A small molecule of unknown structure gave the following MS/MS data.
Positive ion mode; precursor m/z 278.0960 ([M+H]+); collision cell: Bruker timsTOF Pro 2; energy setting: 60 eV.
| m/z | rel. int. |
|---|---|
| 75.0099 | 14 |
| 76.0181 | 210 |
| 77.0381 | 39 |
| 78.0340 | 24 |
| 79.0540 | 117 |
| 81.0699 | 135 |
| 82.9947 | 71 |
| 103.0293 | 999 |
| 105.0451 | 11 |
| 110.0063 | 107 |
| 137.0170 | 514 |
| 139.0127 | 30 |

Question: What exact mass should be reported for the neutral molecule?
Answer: 277.0885
Question: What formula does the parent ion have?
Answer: C13H16N3O2S+
Question: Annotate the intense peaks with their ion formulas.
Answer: 137.0170 C6H5N2S+; 81.0699 C6H9+; 79.0540 C6H7+; 77.0381 C6H5+; 76.0181 C5H2N+
Question: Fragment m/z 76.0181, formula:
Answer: C5H2N+
Question: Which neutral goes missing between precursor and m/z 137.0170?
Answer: C7H11NO2
Question: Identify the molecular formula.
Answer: C13H15N3O2S
Question: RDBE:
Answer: 8
Question: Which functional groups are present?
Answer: amide; alcohol; pyridine; thiazole
Question: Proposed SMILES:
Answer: O=C(NC1CCC(O)CC1)c1nc2cccnc2s1
Question: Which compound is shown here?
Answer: N-[(1r,4r)-4-hydroxycyclohexyl]-[1,3]thiazolo[5,4-b]pyridine-2-carboxamide
